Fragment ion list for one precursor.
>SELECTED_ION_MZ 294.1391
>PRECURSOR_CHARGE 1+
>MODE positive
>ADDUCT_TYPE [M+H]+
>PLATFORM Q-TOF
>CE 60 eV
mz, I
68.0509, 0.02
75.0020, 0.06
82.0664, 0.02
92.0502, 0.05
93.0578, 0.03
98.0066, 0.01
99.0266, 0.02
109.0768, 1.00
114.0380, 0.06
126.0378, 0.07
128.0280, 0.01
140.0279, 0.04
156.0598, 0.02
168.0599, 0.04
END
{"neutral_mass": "293.1310", "formula": "C13H19N5OS", "smiles": "Cc1nc(CNc2nc(C3CCOCC3)ns2)[nH]c1C"}
